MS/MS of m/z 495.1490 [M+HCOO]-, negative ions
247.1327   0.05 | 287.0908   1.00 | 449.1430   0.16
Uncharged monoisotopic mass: 450.1526
Formulas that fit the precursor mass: C17H25F6N2O3P (+0.2 ppm), C20H29Cl2F5O (-1.7 ppm), C22H26O10 (-4.0 ppm); 137 CHNOPSFCl formulas within 5 ppm
State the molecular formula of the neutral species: C22H26O10
Anyone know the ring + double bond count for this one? 10
Give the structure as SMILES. c1cc(CCC(=O)c2c(O)cc(O)cc2OC2OC(CO)C(O)C(O)C2O)ccc1OC
Name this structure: 4-Methoxyphlorizin
MS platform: Orbitrap ID-X
CE: NCE 15%
